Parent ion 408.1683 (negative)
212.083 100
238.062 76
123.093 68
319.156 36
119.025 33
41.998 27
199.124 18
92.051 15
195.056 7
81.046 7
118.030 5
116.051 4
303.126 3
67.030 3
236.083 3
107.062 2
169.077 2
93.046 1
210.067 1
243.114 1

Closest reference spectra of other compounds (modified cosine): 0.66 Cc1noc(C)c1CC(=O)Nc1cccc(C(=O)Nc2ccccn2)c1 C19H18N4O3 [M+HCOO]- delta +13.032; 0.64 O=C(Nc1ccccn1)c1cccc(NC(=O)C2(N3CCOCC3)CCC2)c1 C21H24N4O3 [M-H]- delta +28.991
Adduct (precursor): [M+HCOO]-
Formulas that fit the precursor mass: C17H30FNO2S2 (-0.3 ppm), C14H27Cl2N7 (-1.1 ppm), C20H21N5O2 (+1.6 ppm), C12H25N7O4S (+3.4 ppm); 29 CHNOPSFCl formulas within 5 ppm
What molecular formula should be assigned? C20H21N5O2
Which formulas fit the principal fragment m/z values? 238.062 C13H8N3O2-, 212.083 C12H10N3O-, 123.093 C7H11N2-, 119.025 C6H3N2O-, 41.998 CNO-
Marker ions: 41.998 = cyanate
Structural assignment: CC(C)(C)c1cc(C(=O)Nc2cccc(C(=O)Nc3ccncc3)c2)n[nH]1
Instrument: Orbitrap ID-X
CE: NCE 60
